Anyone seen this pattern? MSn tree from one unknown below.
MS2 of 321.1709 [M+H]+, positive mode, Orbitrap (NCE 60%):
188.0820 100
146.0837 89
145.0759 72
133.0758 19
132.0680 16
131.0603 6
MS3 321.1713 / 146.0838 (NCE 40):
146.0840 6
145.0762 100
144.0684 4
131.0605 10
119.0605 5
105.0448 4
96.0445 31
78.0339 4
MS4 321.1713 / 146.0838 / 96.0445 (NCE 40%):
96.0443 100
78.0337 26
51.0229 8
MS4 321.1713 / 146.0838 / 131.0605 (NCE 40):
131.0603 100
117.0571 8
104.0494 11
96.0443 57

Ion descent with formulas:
C19H21N4O+, minus C10H11N2O gives C9H10N2+, minus CH3 gives C8H7N2+
formula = C19H20N4O
smiles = Cc1nc2ccccn2c1CNC(=O)NCC1Cc2ccccc21
